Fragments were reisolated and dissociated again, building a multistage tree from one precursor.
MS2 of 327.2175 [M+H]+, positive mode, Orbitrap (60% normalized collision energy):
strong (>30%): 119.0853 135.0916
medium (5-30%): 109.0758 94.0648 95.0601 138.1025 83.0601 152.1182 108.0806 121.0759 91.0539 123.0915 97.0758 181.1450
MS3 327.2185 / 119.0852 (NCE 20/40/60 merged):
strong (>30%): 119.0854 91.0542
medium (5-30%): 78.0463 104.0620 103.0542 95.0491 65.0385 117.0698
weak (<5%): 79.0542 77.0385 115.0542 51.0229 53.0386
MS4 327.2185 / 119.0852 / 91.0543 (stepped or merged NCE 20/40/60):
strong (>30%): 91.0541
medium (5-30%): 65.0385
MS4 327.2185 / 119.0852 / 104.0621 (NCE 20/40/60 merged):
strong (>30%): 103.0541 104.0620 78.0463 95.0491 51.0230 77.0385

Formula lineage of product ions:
C19H27N4O+, minus C10H16N4O gives C9H11+, minus C2H4 gives C7H7+
C19H27N4O+, minus C10H16N4O gives C9H11+, minus CH3 gives C8H8+
Formula	C19H26N4O
Name	rac-2-(3-ethylphenyl)-N-{[(3R,4R)-4-(1-methyl-1H-imidazol-5-yl)pyrrolidin-3-yl]methyl}acetamide
Smiles	CCc1cccc(CC(=O)NCC2CNCC2c2cncn2C)c1
